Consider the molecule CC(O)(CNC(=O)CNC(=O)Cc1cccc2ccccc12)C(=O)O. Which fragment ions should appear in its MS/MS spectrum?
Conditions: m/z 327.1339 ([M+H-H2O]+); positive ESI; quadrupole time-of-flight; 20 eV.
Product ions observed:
Ion m/z	130.050	141.070	159.077	170.098	198.092	226.087	309.125	327.134
Height	0.06	0.19	1.00	0.06	0.03	0.04	0.06	0.81
CCS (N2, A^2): 173.7
